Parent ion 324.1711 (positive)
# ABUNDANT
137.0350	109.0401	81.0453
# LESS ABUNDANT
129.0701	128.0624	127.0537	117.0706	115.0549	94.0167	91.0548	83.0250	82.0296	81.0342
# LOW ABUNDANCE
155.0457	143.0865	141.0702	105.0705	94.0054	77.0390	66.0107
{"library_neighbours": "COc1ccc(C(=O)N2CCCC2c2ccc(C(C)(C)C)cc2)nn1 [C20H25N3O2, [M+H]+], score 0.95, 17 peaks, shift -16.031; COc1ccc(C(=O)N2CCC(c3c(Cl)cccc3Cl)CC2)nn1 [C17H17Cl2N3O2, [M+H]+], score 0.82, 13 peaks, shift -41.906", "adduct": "[M+H]+", "formula": "C19H21N3O2", "diagnostic_ions": "91.0548 = benzyl/tropylium, 77.0390 = phenyl", "rdbe": "11", "smiles": "C1CCC2(C1)CN(C(=O)c1ccc(OC)nn1)C2c1ccccc1", "instrument": "Bruker timsTOF Pro 2", "collision_energy": "60 eV", "ccs": "177.9"}
